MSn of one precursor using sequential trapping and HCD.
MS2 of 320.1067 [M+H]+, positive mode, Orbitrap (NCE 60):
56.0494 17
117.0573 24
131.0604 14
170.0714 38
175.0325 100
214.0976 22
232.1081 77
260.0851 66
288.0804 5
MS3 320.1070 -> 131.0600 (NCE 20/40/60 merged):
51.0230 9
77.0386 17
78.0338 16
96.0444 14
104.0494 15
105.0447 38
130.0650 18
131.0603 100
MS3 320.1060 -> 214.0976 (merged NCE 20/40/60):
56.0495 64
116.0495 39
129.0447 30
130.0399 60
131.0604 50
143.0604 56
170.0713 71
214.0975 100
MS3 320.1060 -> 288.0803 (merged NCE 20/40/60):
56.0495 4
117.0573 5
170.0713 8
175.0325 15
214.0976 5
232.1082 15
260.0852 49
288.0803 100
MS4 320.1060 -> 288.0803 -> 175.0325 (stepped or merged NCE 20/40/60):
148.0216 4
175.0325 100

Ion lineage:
C15H18N3O3S+ -(C7H11NO3S)-> C8H7N2+
C15H18N3O3S+ -(C3H6O2S)-> C12H12N3O+
C15H18N3O3S+ -(CH4O)-> C14H14N3O2S+ -(C5H7NO2)-> C9H7N2S+
- Elemental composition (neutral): C15H17N3O3S
- Best-matching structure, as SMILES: COC(=O)CSc1nc(N2CCOCC2)c2ccccc2n1
